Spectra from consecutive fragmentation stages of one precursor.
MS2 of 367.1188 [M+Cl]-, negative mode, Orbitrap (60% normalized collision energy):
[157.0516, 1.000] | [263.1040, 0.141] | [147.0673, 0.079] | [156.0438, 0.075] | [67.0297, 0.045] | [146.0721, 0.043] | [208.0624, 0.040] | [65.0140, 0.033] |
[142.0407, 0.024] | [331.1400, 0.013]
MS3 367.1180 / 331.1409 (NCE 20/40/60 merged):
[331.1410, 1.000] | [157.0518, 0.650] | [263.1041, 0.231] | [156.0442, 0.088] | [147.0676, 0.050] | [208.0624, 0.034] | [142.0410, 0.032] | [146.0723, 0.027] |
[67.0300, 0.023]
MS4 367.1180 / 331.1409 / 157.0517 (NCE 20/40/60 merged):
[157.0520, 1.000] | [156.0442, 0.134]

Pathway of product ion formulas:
C17H16ClN8-, minus ClH gives C17H15N8-, minus C9H10N4 gives C8H5N4-
1. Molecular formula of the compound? C17H16N8
2. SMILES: c1cc(Nc2cc(C3CC3)[nH]n2)nc(Nc2ccc3nc[nH]c3c2)n1
